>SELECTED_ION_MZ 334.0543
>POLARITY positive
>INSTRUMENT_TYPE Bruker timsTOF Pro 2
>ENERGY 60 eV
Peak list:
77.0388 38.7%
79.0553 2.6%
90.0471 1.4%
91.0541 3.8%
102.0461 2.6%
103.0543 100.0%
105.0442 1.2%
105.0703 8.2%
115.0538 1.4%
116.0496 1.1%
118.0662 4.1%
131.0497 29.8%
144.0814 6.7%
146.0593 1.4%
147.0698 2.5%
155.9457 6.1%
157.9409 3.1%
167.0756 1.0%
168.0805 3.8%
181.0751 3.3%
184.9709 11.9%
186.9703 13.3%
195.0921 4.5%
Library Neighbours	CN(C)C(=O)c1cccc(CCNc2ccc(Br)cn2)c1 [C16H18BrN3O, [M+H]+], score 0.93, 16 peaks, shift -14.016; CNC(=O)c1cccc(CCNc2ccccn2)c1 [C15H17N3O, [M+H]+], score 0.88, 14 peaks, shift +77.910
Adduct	[M+H]+
Formula	C15H16BrN3O
Fragments	195.0921 C13H11N2+, 184.9709 C6H6BrN2+, 155.9457 C5H3BrN+, 144.0814 C10H10N+, 131.0497 C9H7O+, 105.0703 C8H9+, 103.0543 C8H7+, 77.0388 C6H5+
Smiles	CNC(=O)c1cccc(CCNc2ccc(Br)cn2)c1
Name	3-{2-[(5-bromopyridin-2-yl)amino]ethyl}-N-methylbenzamide
